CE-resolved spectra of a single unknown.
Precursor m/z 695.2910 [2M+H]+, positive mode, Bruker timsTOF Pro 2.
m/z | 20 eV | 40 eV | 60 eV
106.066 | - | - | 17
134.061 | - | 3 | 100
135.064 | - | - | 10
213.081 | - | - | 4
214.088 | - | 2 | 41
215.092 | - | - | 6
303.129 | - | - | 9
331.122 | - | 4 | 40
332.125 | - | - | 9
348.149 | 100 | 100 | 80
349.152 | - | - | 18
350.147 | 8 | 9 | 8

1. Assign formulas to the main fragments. 331.122 C16H19N4O2S+; 134.061 C8H8NO+; 106.066 C7H8N+
2. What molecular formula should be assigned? C16H21N5O2S
3. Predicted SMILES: CCn1c(SCc2ccc(C(N)=O)cc2)nnc1N1CCOCC1
